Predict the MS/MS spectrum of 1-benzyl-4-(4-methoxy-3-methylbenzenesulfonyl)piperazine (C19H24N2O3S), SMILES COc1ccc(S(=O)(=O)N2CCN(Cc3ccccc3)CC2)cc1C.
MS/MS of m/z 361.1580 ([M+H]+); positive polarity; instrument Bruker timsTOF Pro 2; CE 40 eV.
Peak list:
83.060 8
84.068 3
91.054 100
104.062 2
120.081 3
134.097 27
175.124 3
